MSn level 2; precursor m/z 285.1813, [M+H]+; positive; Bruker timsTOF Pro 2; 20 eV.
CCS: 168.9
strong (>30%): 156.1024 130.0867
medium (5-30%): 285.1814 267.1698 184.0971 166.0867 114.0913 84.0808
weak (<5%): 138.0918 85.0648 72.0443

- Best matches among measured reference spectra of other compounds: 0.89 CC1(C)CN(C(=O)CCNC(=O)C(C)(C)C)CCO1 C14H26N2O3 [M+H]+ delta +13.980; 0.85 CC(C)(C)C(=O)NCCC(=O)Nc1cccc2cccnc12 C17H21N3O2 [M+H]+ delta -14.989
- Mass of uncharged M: 284.1736
- Elemental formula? C14H24N2O4
- Assigned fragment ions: 267.1698 C14H23N2O3+; 166.0867 C9H12NO2+; 156.1024 C8H14NO2+; 130.0867 C6H12NO2+; 114.0913 C6H12NO+
- Which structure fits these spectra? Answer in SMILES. C(CNC(=O)C(C)(C)C)C(=O)N1CCCCC1C(=O)O
